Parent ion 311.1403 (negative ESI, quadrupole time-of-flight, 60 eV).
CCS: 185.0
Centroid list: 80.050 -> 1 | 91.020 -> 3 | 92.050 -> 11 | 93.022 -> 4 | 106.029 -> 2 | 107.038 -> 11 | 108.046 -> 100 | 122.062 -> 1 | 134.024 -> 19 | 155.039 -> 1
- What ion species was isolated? [M-H]-
- Write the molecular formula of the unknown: C18H20N2O3
- Propose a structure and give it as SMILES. C=CCCOc1cccc(NC(=O)Cn2ccc(C)cc2=O)c1
